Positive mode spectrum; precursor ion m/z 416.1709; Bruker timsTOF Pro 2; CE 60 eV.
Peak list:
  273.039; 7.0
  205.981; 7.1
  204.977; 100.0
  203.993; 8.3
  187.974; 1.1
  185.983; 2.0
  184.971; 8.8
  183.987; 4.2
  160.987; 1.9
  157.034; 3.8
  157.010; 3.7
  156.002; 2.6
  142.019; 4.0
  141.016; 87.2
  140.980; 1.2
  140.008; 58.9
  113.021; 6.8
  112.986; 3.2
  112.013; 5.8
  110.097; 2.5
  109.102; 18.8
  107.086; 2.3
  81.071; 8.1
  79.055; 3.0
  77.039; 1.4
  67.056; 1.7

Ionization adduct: [M+H]+. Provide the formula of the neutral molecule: C20H27F2NO4S. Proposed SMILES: CC1(C)CC(NC(=O)c2c(F)ccc(S(=O)(=O)C3CCCC3)c2F)C(C)(C)O1.
